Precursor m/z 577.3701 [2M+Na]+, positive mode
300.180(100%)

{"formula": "C14H23N5O", "instrument": "Bruker timsTOF Pro 2", "collision_energy": "20 eV", "ccs": "252.3"}
